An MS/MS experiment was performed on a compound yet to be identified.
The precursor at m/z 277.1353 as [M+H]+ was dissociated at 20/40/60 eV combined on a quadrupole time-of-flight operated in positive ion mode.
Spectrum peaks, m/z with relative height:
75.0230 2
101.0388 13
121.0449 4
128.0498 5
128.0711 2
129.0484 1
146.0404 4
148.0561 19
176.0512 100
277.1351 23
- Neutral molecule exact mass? 276.1274
- Formula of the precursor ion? C15H18FN2O2+
- Fragment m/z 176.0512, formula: C10H7FNO+
- Molecular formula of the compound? C15H17FN2O2
- Determine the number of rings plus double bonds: 8
- Does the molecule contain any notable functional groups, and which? amide, benzene ring, indole, aryl fluoride
- Proposed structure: c1cc2c(cc1F)c(C(=O)N1CC(OCC)C1)cn2C
- What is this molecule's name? 3-(3-ethoxyazetidine-1-carbonyl)-5-fluoro-1-methyl-1H-indole
